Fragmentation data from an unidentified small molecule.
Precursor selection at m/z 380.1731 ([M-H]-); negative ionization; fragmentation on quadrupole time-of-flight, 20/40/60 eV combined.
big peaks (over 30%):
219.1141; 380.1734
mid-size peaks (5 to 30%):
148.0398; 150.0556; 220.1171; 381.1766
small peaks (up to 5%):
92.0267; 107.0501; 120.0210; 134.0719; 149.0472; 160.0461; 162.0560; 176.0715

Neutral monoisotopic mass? 381.1801. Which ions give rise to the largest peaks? 219.1141 C12H15N2O2-; 150.0556 C8H8NO2-; 148.0398 C8H6NO2-. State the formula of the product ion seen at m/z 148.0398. C8H6NO2-. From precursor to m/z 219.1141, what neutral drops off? C8H7N3O. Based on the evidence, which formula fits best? C20H23N5O3. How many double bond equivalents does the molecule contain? 12. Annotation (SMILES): COc1ccc(C(=O)N2CCN(C(=O)Nc3cnc(C4CC4)nc3)CC2)cc1.
